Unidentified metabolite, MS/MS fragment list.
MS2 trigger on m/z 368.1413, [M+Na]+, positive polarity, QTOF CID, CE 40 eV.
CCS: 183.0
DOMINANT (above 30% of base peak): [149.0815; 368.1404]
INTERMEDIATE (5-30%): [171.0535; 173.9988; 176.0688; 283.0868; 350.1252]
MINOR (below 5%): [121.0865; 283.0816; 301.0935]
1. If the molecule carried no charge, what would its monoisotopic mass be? 345.1511
2. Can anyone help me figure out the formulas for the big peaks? 283.0868 C14H16N2NaOS+; 176.0688 C8H11NNaO2+; 149.0815 C7H12NNaO+
3. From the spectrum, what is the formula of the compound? C18H23N3O2S
4. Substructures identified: amide; lactam; nitrile; thioether; benzene ring
5. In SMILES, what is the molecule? CC(CC#N)Sc1ccccc1NC(=O)CN1CCCCCC1=O
